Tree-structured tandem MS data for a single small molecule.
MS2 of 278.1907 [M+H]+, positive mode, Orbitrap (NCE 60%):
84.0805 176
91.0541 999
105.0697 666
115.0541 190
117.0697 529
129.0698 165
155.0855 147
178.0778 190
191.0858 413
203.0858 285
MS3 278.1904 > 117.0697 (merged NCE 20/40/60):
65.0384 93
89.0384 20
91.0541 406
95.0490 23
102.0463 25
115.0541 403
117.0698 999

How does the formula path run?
C20H24N+ -(C11H15N)-> C9H9+
Formula: C20H23N
Class: Benzenoids > Dibenzocycloheptenes
Smiles: CN(C)CCC=C1c2ccccc2CCc2ccccc21
Name: amitriptyline
